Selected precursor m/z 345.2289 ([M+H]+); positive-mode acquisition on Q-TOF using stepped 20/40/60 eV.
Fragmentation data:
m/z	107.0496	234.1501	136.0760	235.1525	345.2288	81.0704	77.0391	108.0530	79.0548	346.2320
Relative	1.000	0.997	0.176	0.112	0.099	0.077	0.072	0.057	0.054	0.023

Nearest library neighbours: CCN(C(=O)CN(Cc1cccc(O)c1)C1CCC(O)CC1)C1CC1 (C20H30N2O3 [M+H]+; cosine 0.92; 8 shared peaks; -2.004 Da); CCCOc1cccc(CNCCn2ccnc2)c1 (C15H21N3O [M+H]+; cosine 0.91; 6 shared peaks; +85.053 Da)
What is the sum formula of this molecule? C19H28N4O2
Assign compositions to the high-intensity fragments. 234.1501 C14H20NO2+; 136.0760 C8H10NO+; 107.0496 C7H7O+; 81.0704 C6H9+; 79.0548 C6H7+; 77.0391 C6H5+
What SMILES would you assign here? CCc1nnc(CN(Cc2cccc(O)c2)C2CCC(O)CC2)n1C
